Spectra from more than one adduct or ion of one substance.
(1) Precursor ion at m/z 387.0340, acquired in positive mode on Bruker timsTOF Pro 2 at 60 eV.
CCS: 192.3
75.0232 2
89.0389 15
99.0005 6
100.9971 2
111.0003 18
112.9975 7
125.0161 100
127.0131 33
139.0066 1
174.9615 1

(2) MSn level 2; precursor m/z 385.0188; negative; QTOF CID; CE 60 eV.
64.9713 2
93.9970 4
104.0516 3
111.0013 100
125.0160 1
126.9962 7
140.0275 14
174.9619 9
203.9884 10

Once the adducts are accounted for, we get 386.0267 from 387.0340 as [M+H]+; 386.0261 from 385.0188 as [M-H]-.
formula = C16H16Cl2N2O3S
fragments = from the [M+H]+ precursor, 111.0003 C6H4Cl+, 89.0389 C7H5+
smiles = CN(CC(=O)NCc1ccc(Cl)cc1)S(=O)(=O)c1ccc(Cl)cc1
